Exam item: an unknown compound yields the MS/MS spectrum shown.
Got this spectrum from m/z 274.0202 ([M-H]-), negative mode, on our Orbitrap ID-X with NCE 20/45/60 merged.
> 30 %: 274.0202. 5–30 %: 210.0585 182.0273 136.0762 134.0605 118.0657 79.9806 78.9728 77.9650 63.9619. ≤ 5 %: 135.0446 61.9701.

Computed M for [M-H]-: 274.0202 + 1.0073 = 275.0275
We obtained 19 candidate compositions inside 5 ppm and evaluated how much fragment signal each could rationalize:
C7H11F2NO6S -0.1 ppm, 35%
C10H10FNO5S +4.0 ppm, 84%
C10H13NO4S2 -4.1 ppm, 100%
C8H12F3NO2S2 +4.8 ppm, 40%
C10H13NO4S2 accounts for m/z 210.0585 as C10H12NO2S-, something the runner-up C10H10FNO5S cannot do.
C10H13NO4S2 was retained as the molecular formula: -4.1 ppm, RDBE 5, best fragment agreement.
MS2 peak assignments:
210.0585 C10H12NO2S-, loss of sulfur dioxide (O2S)
182.0273 C8H8NO2S-, loss of C2H4O2S
79.9806 H2NO2S-, loss of C10H10O2S
77.9650 NO2S-, loss of C10H12O2S
63.9619 O2S-, loss of C10H12NO2S
Fragment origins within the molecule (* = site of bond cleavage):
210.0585 *CCCc1cc(C)c(S(N)(=O)=O)cc1*
182.0273 *Cc1cc(C)c(S(N)(=O)=O)cc1*
79.9806 *S(N)(=O)=O
77.9650 *S(N)(=O)=O
Solution: meticrane (C10H13NO4S2), SMILES Cc1cc2c(cc1S(N)(=O)=O)S(=O)(=O)CCC2.
Predicted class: Thiochromanes
